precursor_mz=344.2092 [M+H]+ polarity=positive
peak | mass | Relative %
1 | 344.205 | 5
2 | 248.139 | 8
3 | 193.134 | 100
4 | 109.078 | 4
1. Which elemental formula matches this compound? C18H25N5O2
2. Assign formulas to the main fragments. 248.139 C13H18N3O2+; 193.134 C11H17N2O+
3. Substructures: methoxy, aniline nitrogen, urea, benzene ring, piperazine, pyrazole
4. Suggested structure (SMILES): COc1ccccc1N1CCN(C(=O)NCc2cc(C)nn2C)CC1
5. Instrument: Bruker timsTOF Pro 2
6. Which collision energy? 20 eV
7. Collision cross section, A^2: 188.2
